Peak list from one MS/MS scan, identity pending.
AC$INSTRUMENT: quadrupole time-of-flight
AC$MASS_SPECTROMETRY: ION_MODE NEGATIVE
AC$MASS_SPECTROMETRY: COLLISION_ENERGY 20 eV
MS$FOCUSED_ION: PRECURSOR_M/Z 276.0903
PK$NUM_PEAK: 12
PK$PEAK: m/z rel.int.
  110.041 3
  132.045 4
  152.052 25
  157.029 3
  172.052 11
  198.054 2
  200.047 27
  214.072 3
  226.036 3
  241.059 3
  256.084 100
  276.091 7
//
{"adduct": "[M-H]-", "formula": "C12H12FN5O2", "smiles": "CC(=O)Nc1ccc(F)c(C(=O)Nc2ncnn2C)c1"}
